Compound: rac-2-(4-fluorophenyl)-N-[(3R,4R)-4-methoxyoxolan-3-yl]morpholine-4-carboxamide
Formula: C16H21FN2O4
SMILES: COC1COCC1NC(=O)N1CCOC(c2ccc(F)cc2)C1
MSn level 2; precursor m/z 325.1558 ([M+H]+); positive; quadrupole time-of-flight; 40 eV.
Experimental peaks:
{"mz": [70.0296,72.0453,137.0654,146.0426,162.0721,164.0876,182.0980,208.0775], "intensity": [35,29,42,30,43,31,100,27], "assignment": ["C3H4NO+","C3H6NO+","C8H8FN+","","C10H9FN+","C10H11FN+","C10H13FNO+","C11H11FNO2+"]}
